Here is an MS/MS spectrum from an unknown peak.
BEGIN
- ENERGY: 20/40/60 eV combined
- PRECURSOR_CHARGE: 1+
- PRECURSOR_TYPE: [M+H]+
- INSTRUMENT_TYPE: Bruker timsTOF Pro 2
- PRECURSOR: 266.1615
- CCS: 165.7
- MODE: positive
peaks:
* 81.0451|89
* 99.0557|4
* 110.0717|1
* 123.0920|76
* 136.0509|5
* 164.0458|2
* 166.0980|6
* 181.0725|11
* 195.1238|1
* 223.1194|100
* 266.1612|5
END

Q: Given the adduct [M+H]+, what is the neutral mass? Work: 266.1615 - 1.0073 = 265.1542 Da.
For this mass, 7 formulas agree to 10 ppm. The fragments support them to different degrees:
C12H19N5O2 +1.3 ppm, 100%
C12H27NOS2 +3.1 ppm, 38%
C7H20ClN9 +4.5 ppm, 2%
Checked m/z 81.0451 again - fits C4H5N2+ under C12H19N5O2, nothing fits under C12H27NOS2.
Selected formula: C12H19N5O2 (error +1.3 ppm, RDBE 6).
Candidate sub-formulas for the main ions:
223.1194 C10H15N4O2+, loss of C2H5N
181.0725 C7H9N4O2+, loss of C5H11N
166.0980 C8H12N3O+, loss of C4H8N2O
136.0509 C6H6N3O+, loss of C6H14N2O
123.0920 C7H11N2+, loss of C5H9N3O2
99.0557 C4H7N2O+, loss of C8H13N3O
81.0451 C4H5N2+, loss of C8H15N3O2
Possible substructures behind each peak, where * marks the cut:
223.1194 *C(=O)NC(*)C(=O)NCc1ccn(C(C)C)n1
166.0980 *C(=O)NCc1ccn(C(C)C)n1
123.0920 *Cc1ccn(C(C)C)n1
99.0557 *C1CN(C)C(=O)N1
The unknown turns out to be 1-methyl-2-oxo-N-{[1-(propan-2-yl)-1H-pyrazol-3-yl]methyl}imidazolidine-4-carboxamide; its formula is C12H19N5O2 and its SMILES is CC(C)n1ccc(CNC(=O)C2CN(C)C(=O)N2)n1.
